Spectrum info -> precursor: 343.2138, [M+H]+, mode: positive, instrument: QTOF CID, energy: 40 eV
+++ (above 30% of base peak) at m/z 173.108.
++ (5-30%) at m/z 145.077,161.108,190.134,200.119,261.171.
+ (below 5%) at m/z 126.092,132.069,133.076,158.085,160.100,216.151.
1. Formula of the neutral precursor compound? C19H26N4O2
2. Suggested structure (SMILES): CCn1c(CCNC(=O)C(C)NC(=O)C2CCC2)nc2ccccc21
3. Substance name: 2-(cyclobutylformamido)-N-[2-(1-ethyl-1H-1,3-benzodiazol-2-yl)ethyl]propanamide
